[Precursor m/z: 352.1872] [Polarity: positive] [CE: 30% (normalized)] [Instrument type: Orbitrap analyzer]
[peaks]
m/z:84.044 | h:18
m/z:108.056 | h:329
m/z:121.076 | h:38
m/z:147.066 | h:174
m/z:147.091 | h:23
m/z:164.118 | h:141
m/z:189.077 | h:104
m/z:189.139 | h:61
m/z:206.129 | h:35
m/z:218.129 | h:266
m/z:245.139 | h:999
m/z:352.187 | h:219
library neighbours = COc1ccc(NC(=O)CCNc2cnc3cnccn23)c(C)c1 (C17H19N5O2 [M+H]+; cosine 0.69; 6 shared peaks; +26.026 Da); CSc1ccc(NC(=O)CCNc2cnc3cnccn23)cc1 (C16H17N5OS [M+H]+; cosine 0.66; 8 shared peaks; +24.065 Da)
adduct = [M+H]+
formula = C18H21N7O
name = 3-({IMIDAZO[1,2-A]PYRAZIN-3-YL}AMINO)-1-[4-(PYRIDIN-2-YL)PIPERAZIN-1-YL]PROPAN-1-ONE
smiles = C1CN(c2ccccn2)CCN1C(=O)CCNc1cnc2cnccn12
